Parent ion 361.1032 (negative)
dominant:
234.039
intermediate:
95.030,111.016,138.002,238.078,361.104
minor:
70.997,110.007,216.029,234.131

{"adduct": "[M-H]-", "candidate_formulas": "C18H19FN2O3S (+1.2 ppm), C13H22F4N2OS2 (-1.4 ppm), C15H20F6OS (-9.5 ppm); 118 CHNOPSFCl formulas within 10 ppm", "formula": "C18H19FN2O3S", "groups": "amide; benzene ring; thiophene; aryl fluoride", "smiles": "Cc1cc(NC(=O)c2cccc(F)c2)sc1C(=O)NCC1CCOC1", "name": "5-(3-fluorobenzamido)-3-methyl-N-[(oxolan-3-yl)methyl]thiophene-2-carboxamide", "instrument": "Bruker timsTOF Pro 2", "collision_energy": "40 eV", "ccs": "194.3"}
